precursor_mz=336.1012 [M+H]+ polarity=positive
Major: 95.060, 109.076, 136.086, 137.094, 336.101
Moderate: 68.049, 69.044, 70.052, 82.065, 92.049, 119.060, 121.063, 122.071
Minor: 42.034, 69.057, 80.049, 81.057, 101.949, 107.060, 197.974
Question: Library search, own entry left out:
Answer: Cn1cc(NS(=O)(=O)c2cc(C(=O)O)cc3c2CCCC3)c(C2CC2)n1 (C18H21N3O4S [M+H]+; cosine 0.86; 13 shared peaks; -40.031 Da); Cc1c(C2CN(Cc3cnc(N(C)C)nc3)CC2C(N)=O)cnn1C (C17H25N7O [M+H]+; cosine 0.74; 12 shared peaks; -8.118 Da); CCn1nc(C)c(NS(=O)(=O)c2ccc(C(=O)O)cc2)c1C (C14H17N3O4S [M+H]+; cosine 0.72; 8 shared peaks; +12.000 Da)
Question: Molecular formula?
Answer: C15H17N3O4S
Question: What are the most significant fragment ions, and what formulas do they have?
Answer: 137.094 C7H11N3+, 136.086 C7H10N3+, 122.071 C6H8N3+, 121.063 C6H7N3+, 119.060 C7H7N2+, 109.076 C6H9N2+, 95.060 C5H7N2+, 92.049 C6H6N+
Question: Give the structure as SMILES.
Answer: O=S(=O)(Nc1cn(C)nc1C1CC1)c1ccc(CC(=O)O)cc1
Question: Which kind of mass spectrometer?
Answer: Orbitrap ID-X
Question: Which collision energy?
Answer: stepped or merged NCE 20/30/60
